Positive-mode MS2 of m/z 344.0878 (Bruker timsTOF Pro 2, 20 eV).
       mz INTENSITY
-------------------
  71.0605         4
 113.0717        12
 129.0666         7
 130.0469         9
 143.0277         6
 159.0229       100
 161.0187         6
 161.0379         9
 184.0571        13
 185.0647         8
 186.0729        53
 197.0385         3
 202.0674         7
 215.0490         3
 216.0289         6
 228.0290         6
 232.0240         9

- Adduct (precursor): [M+H]+
- Chemical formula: C14H15F2N3O3S
- Give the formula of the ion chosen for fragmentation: C14H16F2N3O3S+
- Report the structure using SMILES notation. CCc1noc(CS(=O)C(C)C(=O)Nc2c(F)cccc2F)n1
